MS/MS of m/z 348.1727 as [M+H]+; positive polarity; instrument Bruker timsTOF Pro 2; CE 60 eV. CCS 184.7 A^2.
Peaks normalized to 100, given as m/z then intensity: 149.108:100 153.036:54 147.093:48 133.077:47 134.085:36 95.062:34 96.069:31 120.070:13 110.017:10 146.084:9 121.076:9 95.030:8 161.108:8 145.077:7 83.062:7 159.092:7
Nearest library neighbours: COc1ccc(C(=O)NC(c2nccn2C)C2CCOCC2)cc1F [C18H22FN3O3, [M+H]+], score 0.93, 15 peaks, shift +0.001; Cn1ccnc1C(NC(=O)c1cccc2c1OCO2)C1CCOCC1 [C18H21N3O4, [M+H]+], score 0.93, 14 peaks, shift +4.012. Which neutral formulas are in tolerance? C20H26ClNO2 (+0.6 ppm), C18H22FN3O3 (+2.6 ppm), C17H27ClFNO3 (-2.7 ppm); 52 CHNOPSFCl formulas within 10 ppm. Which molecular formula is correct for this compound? C18H22FN3O3. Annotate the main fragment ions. 153.036 C8H6FO2+, 121.076 C7H9N2+, 96.069 C5H8N2+, 95.030 C6H4F+, 83.062 C4H7N2+. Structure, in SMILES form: C(NC(=O)c1ccc(OC)cc1F)(c1nccn1C)C1CCOCC1.
